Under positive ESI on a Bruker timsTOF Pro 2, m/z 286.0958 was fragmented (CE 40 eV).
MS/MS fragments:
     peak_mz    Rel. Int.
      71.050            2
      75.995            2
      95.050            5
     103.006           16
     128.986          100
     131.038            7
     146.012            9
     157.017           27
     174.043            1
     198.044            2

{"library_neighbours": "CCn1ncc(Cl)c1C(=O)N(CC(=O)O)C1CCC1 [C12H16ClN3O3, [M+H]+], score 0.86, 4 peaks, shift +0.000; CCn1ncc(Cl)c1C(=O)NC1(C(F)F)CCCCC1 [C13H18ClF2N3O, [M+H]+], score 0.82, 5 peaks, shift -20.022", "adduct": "[M+H]+", "formula": "C12H16ClN3O3", "groups": "carboxylic acid, amide, pyrazole, aryl chloride", "smiles": "CCn1ncc(Cl)c1C(=O)NC1(CC(=O)O)CCC1"}
